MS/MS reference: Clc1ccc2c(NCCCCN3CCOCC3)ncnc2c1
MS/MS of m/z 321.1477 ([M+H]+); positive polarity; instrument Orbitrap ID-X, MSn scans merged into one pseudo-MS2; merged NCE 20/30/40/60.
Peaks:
BIG PEAKS:
142.1226 [C8H16NO+]
MID-SIZE PEAKS:
321.1471 [C16H22ClN4O+],234.0793 [C12H13ClN3+],100.0755 [C5H10NO+],56.0494 [C3H6N+]
SMALL PEAKS:
192.0322 [C9H7ClN3+],98.0963 [C6H12N+],84.0807 [C5H10N+],70.0650 [C4H8N+],55.0541 [C4H7+]
